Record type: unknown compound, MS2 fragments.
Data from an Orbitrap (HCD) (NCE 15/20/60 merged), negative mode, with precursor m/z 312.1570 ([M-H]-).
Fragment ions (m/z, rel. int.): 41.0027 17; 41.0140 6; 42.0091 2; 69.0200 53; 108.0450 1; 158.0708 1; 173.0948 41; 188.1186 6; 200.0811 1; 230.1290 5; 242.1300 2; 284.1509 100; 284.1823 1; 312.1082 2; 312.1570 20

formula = C15H19N7O
smiles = CC(C)c1nc2cc(NC(=O)CCn3cnnn3)ccc2n1C
